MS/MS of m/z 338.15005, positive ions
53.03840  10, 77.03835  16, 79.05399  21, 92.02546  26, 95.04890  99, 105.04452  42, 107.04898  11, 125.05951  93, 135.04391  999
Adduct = [M+H]+
Candidate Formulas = C19H19N3O3 (+0.4 ppm), C9H17F2N9O3 (+1.6 ppm), C14H22F3N3OS (-2.4 ppm), C12H16FN9O2 (+5.0 ppm); 25 CHNOPSFCl formulas within 5 ppm
Formula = C19H19N3O3
Diagnostic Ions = 135.04391 = methylenedioxybenzyl or methoxybenzoyl
Smiles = c1(C)ccc(Cc2nnc(NC(=O)c3ccc(OC)cc3)o2)c(C)c1
Instrument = Orbitrap ID-X
Collision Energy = 60% (normalized)
